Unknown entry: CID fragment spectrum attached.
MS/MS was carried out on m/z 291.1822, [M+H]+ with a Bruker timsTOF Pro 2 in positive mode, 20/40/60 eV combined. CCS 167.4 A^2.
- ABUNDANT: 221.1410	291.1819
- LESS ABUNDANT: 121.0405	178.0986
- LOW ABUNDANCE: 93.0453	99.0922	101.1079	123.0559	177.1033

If [M+H]+ is correct, the neutral compound is 291.1822 - 1.0073 = 290.1749 Da.
For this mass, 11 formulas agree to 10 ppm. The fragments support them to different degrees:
C15H22N4O2 +2.2 ppm, 100%
C13H27N2O3P -3.5 ppm, 75%
C14H27ClN2O2 -4.1 ppm, 75%
C10H23ClN8 +5.2 ppm, 97%
C8H19FN10O +7.5 ppm, 82%
Note: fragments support C15H22N4O2 best. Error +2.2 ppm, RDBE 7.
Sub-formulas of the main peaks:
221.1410 C11H17N4O+, loss of C4H6O
178.0986 C9H12N3O+, loss of C6H11NO
177.1033 C10H13N2O+, loss of C5H10N2O
121.0405 C6H5N2O+, loss of C9H18N2O
93.0453 C5H5N2+, loss of C10H18N2O2
Product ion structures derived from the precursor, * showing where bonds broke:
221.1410 *N1CCCN(C(=O)c2cncnc2C)CC1
121.0405 *C(=O)c1cncnc1C
93.0453 *c1cncnc1C
Answer: 2-methyl-1-[4-(4-methylpyrimidine-5-carbonyl)-1,4-diazepan-1-yl]propan-1-one; C15H22N4O2; Cc1ncncc1C(=O)N1CCCN(C(=O)C(C)C)CC1
